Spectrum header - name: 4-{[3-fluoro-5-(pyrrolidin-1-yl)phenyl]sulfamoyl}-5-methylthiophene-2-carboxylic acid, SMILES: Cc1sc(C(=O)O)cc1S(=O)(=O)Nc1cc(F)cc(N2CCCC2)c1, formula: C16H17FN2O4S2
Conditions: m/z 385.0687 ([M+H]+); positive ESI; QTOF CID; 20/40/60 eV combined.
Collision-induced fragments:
strong (>30%): 138.0594 180.1066 385.0697
medium (5-30%): 111.0482 151.0673 152.0812 153.0952 178.0906 179.0978 367.0585
weak (<5%): 125.0637 137.0517
CCS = 180.2
